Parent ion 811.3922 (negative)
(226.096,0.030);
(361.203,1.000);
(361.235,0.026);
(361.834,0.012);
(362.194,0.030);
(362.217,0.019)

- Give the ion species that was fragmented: [2M-H]-
- Molecule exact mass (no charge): 406.2005
- Molecular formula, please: C23H26N4O3
- Instrument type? Bruker timsTOF Pro 2
- Energy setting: 60 eV
- CCS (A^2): 291.2
